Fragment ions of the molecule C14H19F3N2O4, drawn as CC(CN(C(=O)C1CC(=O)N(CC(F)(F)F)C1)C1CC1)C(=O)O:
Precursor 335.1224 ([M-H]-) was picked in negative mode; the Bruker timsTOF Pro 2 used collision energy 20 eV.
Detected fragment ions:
335.123 100 / 249.086 59 / 229.080 35 / 209.073 6 / 209.069 5
192.026 7 / 142.087 31 / 138.056 75
CCS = 181.5
